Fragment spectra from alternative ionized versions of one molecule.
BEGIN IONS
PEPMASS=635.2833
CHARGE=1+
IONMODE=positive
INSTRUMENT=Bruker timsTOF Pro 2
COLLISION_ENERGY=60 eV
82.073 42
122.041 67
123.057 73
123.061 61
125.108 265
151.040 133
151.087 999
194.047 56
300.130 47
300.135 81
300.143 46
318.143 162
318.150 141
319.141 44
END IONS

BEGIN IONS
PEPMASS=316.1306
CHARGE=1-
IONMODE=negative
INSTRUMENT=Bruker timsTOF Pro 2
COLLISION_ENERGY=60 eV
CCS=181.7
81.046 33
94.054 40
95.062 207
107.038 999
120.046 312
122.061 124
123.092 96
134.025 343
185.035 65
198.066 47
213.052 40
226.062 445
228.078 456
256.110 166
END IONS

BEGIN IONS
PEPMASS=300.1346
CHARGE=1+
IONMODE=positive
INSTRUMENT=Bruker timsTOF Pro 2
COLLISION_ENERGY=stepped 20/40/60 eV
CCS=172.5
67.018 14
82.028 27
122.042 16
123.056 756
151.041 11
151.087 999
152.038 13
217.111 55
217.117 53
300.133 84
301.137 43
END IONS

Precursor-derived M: 317.1380 from 635.2833 as [2M+H]+; 317.1379 from 316.1306 as [M-H]-; 317.1379 from 300.1346 as [M+H-H2O]+.
Question: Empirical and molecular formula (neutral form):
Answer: C16H19N3O4
Question: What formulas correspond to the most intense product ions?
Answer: from the [M+H-H2O]+ precursor, 151.087 C8H11N2O+, 123.056 C6H7N2O+
Question: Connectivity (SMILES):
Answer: O(C)c1cc(NC(=O)c2c(C)nn(CC)c2C)ccc1C(=O)O
Question: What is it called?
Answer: 4-(1-ethyl-3,5-dimethyl-1H-pyrazole-4-amido)-2-methoxybenzoic acid
